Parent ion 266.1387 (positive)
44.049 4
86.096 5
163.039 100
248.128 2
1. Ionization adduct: [M+H]+
2. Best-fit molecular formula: C14H19NO4
3. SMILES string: CC(O)CCN(C)C(=O)c1cccc2c1OCCO2
4. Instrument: Orbitrap ID-X
5. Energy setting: 30% (normalized)
